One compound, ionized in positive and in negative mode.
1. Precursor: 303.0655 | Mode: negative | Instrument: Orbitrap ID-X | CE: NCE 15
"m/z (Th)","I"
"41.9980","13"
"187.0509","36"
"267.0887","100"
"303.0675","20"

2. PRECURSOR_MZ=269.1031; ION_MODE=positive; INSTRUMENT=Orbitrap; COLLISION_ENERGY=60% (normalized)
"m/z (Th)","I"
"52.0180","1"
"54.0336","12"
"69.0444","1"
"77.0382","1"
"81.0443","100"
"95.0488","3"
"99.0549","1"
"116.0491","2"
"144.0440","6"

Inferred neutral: 268.0961 from 303.0655 as [M+Cl]-, 268.0958 from 269.1031 as [M+H]+
Identify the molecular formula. C14H12N4O2. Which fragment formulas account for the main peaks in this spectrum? from the [M+Cl]- precursor, 267.0887 C14H11N4O2-, 187.0509 C10H7N2O2-, 41.9980 CNO-. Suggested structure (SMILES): O=C(NCc1cnc[nH]1)c1cc(-c2ccccc2)no1.
